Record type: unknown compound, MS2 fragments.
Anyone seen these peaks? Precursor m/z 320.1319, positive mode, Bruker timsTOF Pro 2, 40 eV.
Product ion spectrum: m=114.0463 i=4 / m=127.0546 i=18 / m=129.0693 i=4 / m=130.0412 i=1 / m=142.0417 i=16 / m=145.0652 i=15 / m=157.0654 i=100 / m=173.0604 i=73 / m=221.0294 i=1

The [M+H]+ assignment implies a neutral mass of 320.1319 - 1.0073 = 319.1246 Da.
Elemental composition C17H21NO3S (+1.3 ppm, RDBE 8), picked from 40 formulas within 10 ppm.
Assigned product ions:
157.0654 C11H9O+, loss of C6H13NO2S
145.0652 C10H9O+, loss of C7H13NO2S
142.0417 C10H6O+, loss of C7H16NO2S
129.0693 C10H9+, loss of C7H13NO3S
127.0546 C10H7+, loss of C7H15NO3S
114.0463 C9H6+, loss of C8H16NO3S
Structural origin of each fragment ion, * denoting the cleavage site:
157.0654 *c1ccc(OC)c2ccccc12
145.0652 *Oc1ccc(*)c2ccccc12
142.0417 *Oc1ccc(*)c2ccccc12
129.0693 *c1ccc(*)c2ccccc12
Everything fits COc1ccc(S(=O)(=O)NC2CCCCC2)c2ccccc12, a C17H21NO3S molecule.
